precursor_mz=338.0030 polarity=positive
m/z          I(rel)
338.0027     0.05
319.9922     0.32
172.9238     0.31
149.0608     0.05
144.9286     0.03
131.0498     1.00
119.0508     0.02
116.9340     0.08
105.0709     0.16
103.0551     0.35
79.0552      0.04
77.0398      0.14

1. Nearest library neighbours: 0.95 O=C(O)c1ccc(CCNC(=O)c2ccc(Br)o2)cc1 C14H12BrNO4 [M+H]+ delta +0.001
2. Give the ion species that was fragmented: [M+H]+
3. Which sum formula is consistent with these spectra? C14H12BrNO4
4. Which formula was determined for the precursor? C14H13BrNO4+
5. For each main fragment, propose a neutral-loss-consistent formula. 319.9922 C14H11BrNO3+; 131.0498 C9H7O+; 103.0551 C8H7+
6. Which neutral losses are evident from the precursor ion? H2O (water) to 319.9922
7. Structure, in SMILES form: O=C(O)c1ccc(CCNC(=O)c2coc(Br)c2)cc1
8. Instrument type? Bruker timsTOF Pro 2
9. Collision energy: 20/40/60 eV combined
10. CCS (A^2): 170.5
